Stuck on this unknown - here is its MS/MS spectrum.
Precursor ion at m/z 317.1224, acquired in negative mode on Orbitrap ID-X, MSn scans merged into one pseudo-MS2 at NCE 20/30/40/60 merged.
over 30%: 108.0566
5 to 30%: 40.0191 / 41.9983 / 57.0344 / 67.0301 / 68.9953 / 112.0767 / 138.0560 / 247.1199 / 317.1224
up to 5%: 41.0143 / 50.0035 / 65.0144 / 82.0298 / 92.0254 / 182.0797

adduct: [M-H]-
neutral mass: 318.1304
precursor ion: C13H16F3N4O2-
fragments: 108.0566 C5H6N3-, 68.9953 CF3-, 67.0301 C3H3N2-
diagnostic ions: 41.9983 = cyanate
formula: C13H17F3N4O2
rdbe: 6
groups: alcohol, urea, pyrimidine, trifluoromethyl
smiles: Cc1nccc(NC(=O)N2CCCC(O)(C(F)(F)F)CC2)n1
name: 4-hydroxy-N-(2-methylpyrimidin-4-yl)-4-(trifluoromethyl)azepane-1-carboxamide
